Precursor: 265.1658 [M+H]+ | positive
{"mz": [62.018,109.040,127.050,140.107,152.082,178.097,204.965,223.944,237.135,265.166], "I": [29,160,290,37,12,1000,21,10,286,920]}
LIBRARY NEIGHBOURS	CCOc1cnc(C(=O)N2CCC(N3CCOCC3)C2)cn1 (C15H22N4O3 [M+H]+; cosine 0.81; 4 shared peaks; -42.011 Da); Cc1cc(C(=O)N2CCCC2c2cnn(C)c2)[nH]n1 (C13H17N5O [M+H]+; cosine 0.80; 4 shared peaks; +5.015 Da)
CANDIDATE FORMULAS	C13H20N4O2 (-0.4 ppm), C12H24O6 (+4.7 ppm), C10H21FN4O3 (-4.7 ppm); 5 CHNOPSFCl formulas within 5 ppm
FORMULA	C13H20N4O2
RDBE	6
SMILES	Cn1ccc(C(=O)N2CCC(N3CCOCC3)C2)n1
INSTRUMENT	Orbitrap ID-X
COLLISION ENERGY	NCE 20
